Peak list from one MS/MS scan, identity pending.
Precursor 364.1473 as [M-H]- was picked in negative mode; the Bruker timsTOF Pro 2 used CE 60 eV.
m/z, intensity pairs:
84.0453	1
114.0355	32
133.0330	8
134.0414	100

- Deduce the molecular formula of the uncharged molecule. C21H20FN3O2
- Name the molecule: 5-fluoro-N-{1-[3-(2-oxopyrrolidin-1-yl)phenyl]ethyl}-1H-indole-2-carboxamide
- Structure, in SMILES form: CC(NC(=O)c1cc2cc(F)ccc2[nH]1)c1cccc(N2CCCC2=O)c1
